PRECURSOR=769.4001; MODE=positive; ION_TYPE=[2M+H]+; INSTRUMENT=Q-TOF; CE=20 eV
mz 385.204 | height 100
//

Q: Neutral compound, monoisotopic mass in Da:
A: 384.1962
Q: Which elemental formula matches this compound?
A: C21H25FN4O2
